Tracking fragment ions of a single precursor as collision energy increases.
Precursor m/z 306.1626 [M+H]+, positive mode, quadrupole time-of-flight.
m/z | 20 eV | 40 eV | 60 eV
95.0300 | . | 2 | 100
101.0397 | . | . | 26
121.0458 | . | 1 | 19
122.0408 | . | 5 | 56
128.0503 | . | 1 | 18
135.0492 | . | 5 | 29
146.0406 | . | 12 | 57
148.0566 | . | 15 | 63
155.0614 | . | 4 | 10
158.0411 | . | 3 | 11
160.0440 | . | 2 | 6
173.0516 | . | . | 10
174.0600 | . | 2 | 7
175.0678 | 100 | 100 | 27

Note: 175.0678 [C10H8FN2+] is the top peak at low CE, replaced by 95.0300 [C6H4F+] once the energy is high.
fragments: 175.0678 C10H8FN2+; 158.0411 C10H5FN+; 146.0406 C9H5FN+; 95.0300 C6H4F+
formula: C16H20FN3O2
smiles: OC1(CNCc2cnn(-c3ccc(F)cc3)c2)CCOCC1
